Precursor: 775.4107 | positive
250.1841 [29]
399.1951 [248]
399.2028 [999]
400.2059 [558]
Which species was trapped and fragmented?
[2M+Na]+
Neutral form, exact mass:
376.2111
Anyone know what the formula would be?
C19H28N4O4
Degree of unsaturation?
8
MS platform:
Bruker timsTOF Pro 2
CE:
60 eV
CCS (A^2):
272.2
